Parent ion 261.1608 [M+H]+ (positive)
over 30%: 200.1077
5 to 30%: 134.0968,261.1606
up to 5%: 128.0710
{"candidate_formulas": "C8H20N8S (+1.4 ppm), C15H20N2O2 (+4.0 ppm), C10H20F4N2O (+9.0 ppm); 10 CHNOPSFCl formulas within 10 ppm", "formula": "C15H20N2O2", "fragments": "200.1077 C13H14NO+; 134.0968 C9H12N+", "smiles": "O1CCNCC1CC(=O)N1CCc2ccccc2C1", "name": "2-(morpholin-2-yl)-1-(1,2,3,4-tetrahydroisoquinolin-2-yl)ethan-1-one", "instrument": "Bruker timsTOF Pro 2", "collision_energy": "20 eV"}
